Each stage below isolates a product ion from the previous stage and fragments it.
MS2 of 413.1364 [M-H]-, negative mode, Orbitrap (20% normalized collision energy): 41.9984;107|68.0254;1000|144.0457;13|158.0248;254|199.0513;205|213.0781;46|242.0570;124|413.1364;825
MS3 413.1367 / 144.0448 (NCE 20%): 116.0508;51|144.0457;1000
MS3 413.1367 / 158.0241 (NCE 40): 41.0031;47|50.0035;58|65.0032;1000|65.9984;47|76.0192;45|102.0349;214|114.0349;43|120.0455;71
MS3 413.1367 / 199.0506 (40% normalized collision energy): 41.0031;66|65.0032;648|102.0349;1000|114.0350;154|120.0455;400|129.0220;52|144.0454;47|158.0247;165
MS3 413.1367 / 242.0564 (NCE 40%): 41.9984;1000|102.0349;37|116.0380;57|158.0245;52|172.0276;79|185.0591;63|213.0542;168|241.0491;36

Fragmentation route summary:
C22H17N6O3-, minus C13H11N5O2 gives C9H6NO-
C22H17N6O3-, minus C11H10N4O gives C11H7N2O2-
C22H17N6O3-, minus C10H9N3 gives C12H8N3O3-
1. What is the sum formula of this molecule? C22H18N6O3
2. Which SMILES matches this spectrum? Cc1noc2nc(-c3ccco3)cc(C(=O)NCc3ccccc3Cn3cncn3)c12
